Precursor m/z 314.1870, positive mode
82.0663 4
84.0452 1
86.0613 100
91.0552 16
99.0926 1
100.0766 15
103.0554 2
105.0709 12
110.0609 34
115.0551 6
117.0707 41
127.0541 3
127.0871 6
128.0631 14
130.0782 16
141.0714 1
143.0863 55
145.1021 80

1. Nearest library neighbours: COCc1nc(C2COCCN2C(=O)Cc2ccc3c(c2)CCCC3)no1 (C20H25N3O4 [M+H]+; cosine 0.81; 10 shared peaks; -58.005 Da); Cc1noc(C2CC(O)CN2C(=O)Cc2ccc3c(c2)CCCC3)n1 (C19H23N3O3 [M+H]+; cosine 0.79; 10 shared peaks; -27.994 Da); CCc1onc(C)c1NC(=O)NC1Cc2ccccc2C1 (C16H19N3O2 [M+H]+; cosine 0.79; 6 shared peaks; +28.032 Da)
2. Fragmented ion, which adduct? [M+H]+
3. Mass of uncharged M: 313.1790
4. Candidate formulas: C18H23N3O2 (+2.2 ppm), C17H28ClNO2 (-3.6 ppm), C10H28ClN7S (-5.8 ppm); 25 CHNOPSFCl formulas within 10 ppm
5. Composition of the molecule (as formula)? C18H23N3O2
6. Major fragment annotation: 145.1021 C11H13+; 143.0863 C11H11+; 86.0613 C4H8NO+
7. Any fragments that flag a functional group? 91.0552 = benzyl/tropylium
8. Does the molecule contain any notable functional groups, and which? urea, benzene ring
9. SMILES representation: CCc1onc(C)c1NC(=O)NCC1(C)Cc2ccccc2C1
10. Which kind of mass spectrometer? Bruker timsTOF Pro 2
11. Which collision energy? 40 eV
12. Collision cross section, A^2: 174.0
